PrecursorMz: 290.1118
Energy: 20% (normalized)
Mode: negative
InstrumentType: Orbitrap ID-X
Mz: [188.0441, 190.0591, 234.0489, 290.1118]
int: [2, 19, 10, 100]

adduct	[M-H]-
candidate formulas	C12H16F3N3O2 (-1.3 ppm), C7H17ClF3N7 (+1.6 ppm), C13H20F2NO2P (-3.1 ppm); 10 CHNOPSFCl formulas within 5 ppm
formula	C12H16F3N3O2
precursor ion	C12H15F3N3O2-
fragments	190.0591 C7H7F3N3-
neutral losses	C5H8O2 (a Boc group, as isobutene + CO2) to 190.0591
groups	carbamate, pyrazole, trifluoromethyl
smiles	CC(C)(C)OC(=O)N1CCc2c(C(F)(F)F)n[nH]c2C1
